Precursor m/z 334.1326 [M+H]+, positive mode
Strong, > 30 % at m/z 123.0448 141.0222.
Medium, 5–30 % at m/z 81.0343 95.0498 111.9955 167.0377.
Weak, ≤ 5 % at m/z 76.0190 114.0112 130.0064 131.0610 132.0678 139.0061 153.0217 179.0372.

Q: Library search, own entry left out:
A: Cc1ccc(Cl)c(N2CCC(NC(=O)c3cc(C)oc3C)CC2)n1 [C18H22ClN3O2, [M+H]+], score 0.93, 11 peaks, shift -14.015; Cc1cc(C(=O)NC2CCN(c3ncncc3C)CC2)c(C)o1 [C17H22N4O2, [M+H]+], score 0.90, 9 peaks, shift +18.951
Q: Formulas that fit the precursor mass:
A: C17H20ClN3O2 (+2.8 ppm), C10H22F2N3O5P (-3.6 ppm), C11H19N5O7 (-9.4 ppm); 57 CHNOPSFCl formulas within 10 ppm
Q: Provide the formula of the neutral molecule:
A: C17H20ClN3O2
Q: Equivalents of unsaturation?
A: 9
Q: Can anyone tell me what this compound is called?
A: N-[1-(5-chloropyridin-2-yl)piperidin-4-yl]-2,5-dimethylfuran-3-carboxamide
Q: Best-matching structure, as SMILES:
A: Cc1cc(C(=O)NC2CCN(c3ccc(Cl)cn3)CC2)c(C)o1
Q: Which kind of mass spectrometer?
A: Bruker timsTOF Pro 2
Q: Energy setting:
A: 60 eV
Q: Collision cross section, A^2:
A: 180.7
